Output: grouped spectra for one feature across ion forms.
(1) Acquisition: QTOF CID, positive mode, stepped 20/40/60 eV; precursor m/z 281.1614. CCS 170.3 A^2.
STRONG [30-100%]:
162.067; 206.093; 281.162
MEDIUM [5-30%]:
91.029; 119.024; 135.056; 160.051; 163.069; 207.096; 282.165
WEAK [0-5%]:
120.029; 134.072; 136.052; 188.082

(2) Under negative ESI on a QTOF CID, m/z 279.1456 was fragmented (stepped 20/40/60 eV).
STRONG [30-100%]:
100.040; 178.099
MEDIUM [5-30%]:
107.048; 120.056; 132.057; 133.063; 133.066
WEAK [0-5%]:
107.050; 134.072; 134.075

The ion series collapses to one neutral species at 280.1541 from 281.1614 as [M+H]+, 280.1529 from 279.1456 as [M-H]-.
1. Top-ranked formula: C13H20N4O3
2. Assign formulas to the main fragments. from the [M+H]+ precursor, 206.093 C10H12N3O2+; 162.067 C8H8N3O+; 160.051 C8H6N3O+; 135.056 C7H7N2O+; 119.024 C6H3N2O+
3. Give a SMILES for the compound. CC(O)CNC(=O)Nc1ccc(N2CCOCC2)nc1
4. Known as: 3-(2-hydroxypropyl)-1-[6-(morpholin-4-yl)pyridin-3-yl]urea
